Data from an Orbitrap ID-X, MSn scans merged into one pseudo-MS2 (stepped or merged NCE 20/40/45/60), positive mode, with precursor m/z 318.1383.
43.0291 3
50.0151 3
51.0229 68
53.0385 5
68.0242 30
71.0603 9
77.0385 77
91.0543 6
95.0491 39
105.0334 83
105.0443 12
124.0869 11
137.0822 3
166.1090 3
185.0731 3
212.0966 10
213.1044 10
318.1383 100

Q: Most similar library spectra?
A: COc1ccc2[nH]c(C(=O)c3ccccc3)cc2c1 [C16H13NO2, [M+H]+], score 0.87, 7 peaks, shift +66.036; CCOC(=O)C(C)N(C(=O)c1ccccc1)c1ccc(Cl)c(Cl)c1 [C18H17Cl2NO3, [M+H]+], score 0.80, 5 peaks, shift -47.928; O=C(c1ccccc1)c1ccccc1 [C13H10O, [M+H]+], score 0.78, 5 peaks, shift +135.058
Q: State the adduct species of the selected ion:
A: [M+H]+
Q: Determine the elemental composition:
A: C15H19N5OS
Q: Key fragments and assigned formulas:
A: 212.0966 C8H14N5S+; 105.0334 C7H5O+; 77.0385 C6H5+
Q: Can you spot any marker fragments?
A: 105.0334 = benzoyl; 77.0385 = phenyl
Q: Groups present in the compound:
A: ketone, thioether, benzene ring
Q: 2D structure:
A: CCNc1nc(NCC)nc(SCC(=O)c2ccccc2)n1
